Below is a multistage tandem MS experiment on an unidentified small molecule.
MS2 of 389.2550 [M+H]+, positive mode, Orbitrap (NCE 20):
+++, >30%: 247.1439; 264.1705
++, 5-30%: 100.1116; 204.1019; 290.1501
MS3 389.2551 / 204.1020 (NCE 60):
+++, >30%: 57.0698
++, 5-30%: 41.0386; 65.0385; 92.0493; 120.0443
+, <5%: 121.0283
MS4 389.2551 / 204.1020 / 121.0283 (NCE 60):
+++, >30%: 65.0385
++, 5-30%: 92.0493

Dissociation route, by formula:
C21H33N4O3+, minus C9H19N3O gives C12H14NO2+
Anyone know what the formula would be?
C21H32N4O3
Q: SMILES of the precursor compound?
CC(C)(C)C(=O)Nc1ccc(C(=O)NCCNC(=O)NC2CCCCC2)cc1
